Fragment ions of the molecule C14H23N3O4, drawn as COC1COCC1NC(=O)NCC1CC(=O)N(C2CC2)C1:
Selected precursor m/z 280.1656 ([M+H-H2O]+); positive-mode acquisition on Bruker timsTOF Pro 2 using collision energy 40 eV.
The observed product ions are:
#m/z	RelativeIntensity (%)	Annotation
82.030	41	C4H4NO+
98.061	82	C5H8NO+
121.040	21	C6H5N2O+
123.056	38	C6H7N2O+
164.084	78	C8H10N3O+
176.083	26	C9H10N3O+
177.092	34
178.098	19	C9H12N3O+
196.109	100	C9H14N3O2+
204.114	20	C11H14N3O+
219.101	28
220.109	74	C11H14N3O2+
248.140	21	C13H18N3O2+
252.135	56	C12H18N3O3+
280.167	65	C14H22N3O3+
